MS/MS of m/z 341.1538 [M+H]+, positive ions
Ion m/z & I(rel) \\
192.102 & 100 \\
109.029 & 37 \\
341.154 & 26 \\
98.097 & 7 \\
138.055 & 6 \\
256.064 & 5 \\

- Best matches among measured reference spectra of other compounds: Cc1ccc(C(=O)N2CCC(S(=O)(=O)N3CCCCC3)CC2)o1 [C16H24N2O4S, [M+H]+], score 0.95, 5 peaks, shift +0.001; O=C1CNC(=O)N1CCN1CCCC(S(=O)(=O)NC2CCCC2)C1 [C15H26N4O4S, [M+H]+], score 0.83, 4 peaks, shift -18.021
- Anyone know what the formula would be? C16H24N2O4S
- Enter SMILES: Cc1ccoc1C(=O)N1CCC(S(=O)(=O)N2CCCCC2)CC1
- Compound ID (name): 1-(3-methylfuran-2-carbonyl)-4-(piperidine-1-sulfonyl)piperidine
- MS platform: Bruker timsTOF Pro 2
- Energy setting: 20 eV
- Collision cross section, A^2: 176.6
